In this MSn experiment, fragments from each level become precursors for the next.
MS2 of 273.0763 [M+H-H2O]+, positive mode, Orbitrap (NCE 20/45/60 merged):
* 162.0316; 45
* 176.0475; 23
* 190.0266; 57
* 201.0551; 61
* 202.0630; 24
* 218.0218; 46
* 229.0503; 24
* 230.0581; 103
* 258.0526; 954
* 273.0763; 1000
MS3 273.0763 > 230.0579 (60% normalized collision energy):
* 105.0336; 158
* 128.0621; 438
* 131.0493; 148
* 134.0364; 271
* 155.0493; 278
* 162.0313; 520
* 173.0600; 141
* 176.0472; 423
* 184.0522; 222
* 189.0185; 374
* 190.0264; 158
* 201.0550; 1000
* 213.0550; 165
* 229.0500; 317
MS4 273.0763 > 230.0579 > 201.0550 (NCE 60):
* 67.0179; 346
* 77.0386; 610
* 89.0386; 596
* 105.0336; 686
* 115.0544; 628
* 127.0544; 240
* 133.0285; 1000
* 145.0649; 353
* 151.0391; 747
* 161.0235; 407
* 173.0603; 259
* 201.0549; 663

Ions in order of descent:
C15H13O5+ -(C2H3O)-> C13H10O4+ -(CHO)-> C12H9O3+
What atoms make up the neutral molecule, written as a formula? C15H14O6. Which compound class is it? Organoheterocyclic compounds > Naphthopyrans > Naphthopyranones. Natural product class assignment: Polyketides / Naphthalenes / Naphthalenes and derivatives. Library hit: O8-Demethylfonsecin B. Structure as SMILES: COc1cc(O)cc2cc3c(c(O)c12)C(=O)CC(C)(O)O3.
